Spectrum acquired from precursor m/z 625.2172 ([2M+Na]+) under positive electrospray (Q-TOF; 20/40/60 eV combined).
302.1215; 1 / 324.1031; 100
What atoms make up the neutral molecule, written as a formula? C17H19NO2S
MS2 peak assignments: 324.1031 C17H19NNaO2S+
